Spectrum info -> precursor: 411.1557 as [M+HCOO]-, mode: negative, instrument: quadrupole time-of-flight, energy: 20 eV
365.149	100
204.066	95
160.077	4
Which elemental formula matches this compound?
C21H22N2O4
Suggested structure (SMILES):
CC(NC(=O)COC(=O)c1cccc(N2CCCC2=O)c1)c1ccccc1
